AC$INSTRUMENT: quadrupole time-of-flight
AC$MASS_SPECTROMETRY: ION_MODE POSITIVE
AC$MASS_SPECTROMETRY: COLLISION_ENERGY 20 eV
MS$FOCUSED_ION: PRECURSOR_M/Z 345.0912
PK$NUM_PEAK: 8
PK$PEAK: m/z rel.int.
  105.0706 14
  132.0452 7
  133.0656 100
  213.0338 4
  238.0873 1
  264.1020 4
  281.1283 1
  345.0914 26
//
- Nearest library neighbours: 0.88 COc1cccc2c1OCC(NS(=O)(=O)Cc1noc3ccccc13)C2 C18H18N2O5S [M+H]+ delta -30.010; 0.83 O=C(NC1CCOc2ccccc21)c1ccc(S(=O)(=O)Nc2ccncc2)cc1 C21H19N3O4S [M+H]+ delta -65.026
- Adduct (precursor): [M+H]+
- Which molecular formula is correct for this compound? C17H16N2O4S
- Any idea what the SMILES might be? O=S(=O)(Cc1noc2ccccc12)NC1COc2ccccc2C1
